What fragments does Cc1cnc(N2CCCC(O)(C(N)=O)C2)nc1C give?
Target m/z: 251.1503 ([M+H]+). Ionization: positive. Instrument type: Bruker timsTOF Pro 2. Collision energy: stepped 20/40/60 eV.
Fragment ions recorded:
mz: 206.130 | height: 100 | ann: C11H16N3O+
mz: 251.151 | height: 94 | ann: C12H19N4O2+
mz: 136.088 | height: 46 | ann: C7H10N3+
mz: 162.104 | height: 24 | ann: C9H12N3+
mz: 190.135 | height: 20 | ann: C11H16N3+
mz: 150.104 | height: 16 | ann: C8H12N3+
mz: 188.120 | height: 12 | ann: C11H14N3+
mz: 107.061 | height: 12 | ann: C6H7N2+
mz: 216.114 | height: 10 | ann: C12H14N3O+
mz: 148.088 | height: 10 | ann: C8H10N3+
mz: 233.141 | height: 7 | ann: C12H17N4O+
mz: 80.050 | height: 5 | ann: C5H6N+
